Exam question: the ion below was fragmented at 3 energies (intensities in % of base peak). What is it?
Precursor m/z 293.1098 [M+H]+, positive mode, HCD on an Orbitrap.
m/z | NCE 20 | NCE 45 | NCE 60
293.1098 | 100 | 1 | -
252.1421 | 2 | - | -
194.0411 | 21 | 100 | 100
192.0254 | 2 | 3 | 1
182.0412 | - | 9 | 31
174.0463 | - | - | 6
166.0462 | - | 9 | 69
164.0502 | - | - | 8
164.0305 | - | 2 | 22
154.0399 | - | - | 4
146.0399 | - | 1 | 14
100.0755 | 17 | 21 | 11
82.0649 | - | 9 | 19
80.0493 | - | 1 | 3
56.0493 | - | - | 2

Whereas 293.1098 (C15H15F2N2O2+) is the most intense fragment under gentle conditions, 194.0411 (C10H6F2NO+) prevails under harsh ones.
1. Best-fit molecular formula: C15H14F2N2O2
2. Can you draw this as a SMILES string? O=C(c1cnc2c(F)ccc(F)c2c1)N1CCCC(O)C1
